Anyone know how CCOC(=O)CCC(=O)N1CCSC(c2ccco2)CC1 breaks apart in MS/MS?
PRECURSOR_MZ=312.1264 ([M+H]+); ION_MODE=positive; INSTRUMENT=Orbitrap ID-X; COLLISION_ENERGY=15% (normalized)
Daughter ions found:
{312.1261, 25} / {266.0846, 18} / {218.0846, 13} / {172.0426, 30} / {129.0544, 10} / {107.0489, 100}
